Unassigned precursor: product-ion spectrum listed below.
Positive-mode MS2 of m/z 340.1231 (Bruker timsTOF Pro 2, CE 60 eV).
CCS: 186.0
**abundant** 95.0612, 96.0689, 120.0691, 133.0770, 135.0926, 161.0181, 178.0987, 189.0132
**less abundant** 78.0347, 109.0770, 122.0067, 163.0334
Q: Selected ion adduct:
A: [M+H]+
Q: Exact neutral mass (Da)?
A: 339.1154
Q: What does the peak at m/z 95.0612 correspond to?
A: C5H7N2+
Q: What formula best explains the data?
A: C17H17N5OS
Q: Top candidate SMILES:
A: Cc1cn2c(n1)CCC(NC(=O)c1csc(-c3ccccn3)n1)C2
